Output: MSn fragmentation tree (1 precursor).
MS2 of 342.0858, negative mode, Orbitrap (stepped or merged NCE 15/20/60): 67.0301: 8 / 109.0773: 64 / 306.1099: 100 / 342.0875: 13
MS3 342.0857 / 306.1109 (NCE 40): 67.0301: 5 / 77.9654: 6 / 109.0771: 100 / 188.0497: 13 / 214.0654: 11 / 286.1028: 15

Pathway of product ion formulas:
C12H19ClF2N3O2S-, minus ClH gives C12H18F2N3O2S-
Which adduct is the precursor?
[M+Cl]-
State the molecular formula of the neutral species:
C12H19F2N3O2S
Structure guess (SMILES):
CC(C)n1cc(S(=O)(=O)NC2CCC(F)(F)CC2)cn1
